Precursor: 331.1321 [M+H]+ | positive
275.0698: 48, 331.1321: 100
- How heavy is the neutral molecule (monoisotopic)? 330.1247
- Empirical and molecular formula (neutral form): C17H19ClN4O
- Assign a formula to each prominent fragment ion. 275.0698 C13H12ClN4O+
- SMILES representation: n1c2c(OCCCC)nnc(C)c2c(C)n1-c1ccccc1Cl
- MS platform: Orbitrap ID-X
- Which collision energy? NCE 20%
